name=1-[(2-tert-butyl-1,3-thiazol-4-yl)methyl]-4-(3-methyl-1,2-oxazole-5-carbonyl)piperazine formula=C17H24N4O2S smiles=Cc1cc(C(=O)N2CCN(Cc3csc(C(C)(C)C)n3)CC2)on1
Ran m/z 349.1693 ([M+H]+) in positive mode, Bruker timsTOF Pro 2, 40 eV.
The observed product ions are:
70.9964 28
98.0068 552 C4H4NS+
112.0224 62
154.0691 999 C8H12NS+
Collision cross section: 190.5
